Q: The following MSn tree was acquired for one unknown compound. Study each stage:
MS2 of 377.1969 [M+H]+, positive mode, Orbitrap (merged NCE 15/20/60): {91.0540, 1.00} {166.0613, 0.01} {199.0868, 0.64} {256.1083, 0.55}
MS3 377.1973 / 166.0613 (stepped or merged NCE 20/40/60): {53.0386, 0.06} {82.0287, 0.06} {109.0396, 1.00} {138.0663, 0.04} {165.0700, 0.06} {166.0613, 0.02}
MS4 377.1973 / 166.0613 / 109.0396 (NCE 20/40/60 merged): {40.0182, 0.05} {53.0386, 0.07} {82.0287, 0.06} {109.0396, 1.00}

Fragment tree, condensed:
C22H25N4O2+, minus C15H17N gives C7H8N3O2+, minus C2H3NO gives C5H5N2O+
{"formula": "C22H24N4O2", "smiles": "Cc1cccc(C)c1NC(=O)CNC(=O)c1cnn(Cc2ccccc2)c1C"}
